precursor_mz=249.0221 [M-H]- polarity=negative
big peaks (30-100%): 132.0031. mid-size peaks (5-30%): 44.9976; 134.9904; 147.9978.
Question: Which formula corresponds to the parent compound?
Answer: C12H10O4S
Question: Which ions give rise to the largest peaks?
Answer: 147.9978 C8H4OS-, 132.0031 C8H4S-, 44.9976 CHO2-
Question: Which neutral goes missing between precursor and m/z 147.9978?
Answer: C4H5O3
Question: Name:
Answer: BENZO[B]THIOPHENE-2,6-DICARBOXYLIC ACID 2-ETHYL ESTER
Question: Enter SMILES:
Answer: CCOC(=O)c1cc2ccc(C(=O)O)cc2s1
Question: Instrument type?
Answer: Orbitrap ID-X
Question: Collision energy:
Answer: NCE 60%
